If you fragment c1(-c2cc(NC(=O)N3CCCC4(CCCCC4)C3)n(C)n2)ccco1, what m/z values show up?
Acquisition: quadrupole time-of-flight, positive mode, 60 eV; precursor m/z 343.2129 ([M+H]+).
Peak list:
30-100%: 92.050 [C6H6N+]; 119.061 [C7H7N2+]; 121.041; 135.056 [C7H7N2O+]; 162.067 [C8H8N3O+]; 190.062 [C9H8N3O2+]
5-30%: 78.034 [C5H4N+]; 81.070 [C6H9+]; 95.086 [C7H11+]; 105.045 [C6H5N2+]; 136.053; 146.036 [C7H4N3O+]; 147.046; 160.052 [C8H6N3O+]; 161.059
Collision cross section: 189.2
